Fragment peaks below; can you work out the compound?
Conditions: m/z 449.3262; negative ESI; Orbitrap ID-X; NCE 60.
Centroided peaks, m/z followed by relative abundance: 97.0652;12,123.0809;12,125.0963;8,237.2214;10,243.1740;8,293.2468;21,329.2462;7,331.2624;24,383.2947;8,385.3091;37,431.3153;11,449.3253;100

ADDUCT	[M-H]-
FORMULA	C27H46O5
CLASS	Steroids and steroid derivatives / Bile acids, alcohols and derivatives
SMILES	CCC1C(O)C2C(CC(O)C3(C)C(C(C)CC(C)C(=O)O)CCC23)C2(C)CCC(O)CC12
